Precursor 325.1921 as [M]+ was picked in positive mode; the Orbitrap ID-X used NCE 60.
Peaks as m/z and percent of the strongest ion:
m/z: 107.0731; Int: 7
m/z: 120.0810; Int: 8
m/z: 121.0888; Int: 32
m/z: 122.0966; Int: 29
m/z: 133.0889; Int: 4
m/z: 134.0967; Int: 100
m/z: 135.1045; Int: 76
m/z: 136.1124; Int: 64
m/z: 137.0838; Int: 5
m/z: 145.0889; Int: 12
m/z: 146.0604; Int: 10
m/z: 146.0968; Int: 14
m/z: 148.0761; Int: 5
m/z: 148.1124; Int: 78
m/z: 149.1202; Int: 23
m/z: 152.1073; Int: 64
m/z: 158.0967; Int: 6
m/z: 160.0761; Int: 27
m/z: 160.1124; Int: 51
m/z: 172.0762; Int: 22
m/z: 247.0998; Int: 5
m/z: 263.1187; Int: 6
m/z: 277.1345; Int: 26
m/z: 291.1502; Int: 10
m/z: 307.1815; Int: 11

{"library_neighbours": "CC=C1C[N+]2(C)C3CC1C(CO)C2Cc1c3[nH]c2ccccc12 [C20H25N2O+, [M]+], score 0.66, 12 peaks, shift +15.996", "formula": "C20H25N2O2+", "np_class": "Alkaloids; Tryptophan alkaloids; Corynanthe type", "smiles": "CC=C1C[N+]2(C)C3CC1C(CO)C2Cc1c3[nH]c2ccc(O)cc12", "name": "Spegatrine", "main_genus": "Rauvolfia"}
